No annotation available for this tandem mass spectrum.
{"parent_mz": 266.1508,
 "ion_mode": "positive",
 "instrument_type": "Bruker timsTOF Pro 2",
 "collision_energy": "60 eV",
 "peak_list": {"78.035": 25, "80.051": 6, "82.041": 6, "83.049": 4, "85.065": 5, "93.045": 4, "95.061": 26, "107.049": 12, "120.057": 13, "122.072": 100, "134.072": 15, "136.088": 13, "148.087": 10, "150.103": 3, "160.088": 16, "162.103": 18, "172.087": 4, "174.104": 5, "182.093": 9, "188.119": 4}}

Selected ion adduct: [M+H]+. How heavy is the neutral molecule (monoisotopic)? 265.1426. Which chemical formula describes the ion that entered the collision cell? C13H20N3O3+. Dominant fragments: 162.103 C9H12N3+; 160.088 C9H10N3+; 122.072 C6H8N3+. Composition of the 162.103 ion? C9H12N3+. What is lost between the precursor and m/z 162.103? C4H8O3. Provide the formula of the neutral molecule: C13H19N3O3. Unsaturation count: 6. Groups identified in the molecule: ester; methoxy. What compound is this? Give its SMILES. COC(=O)C1CCn2c(nnc2C2CCCCO2)C1.
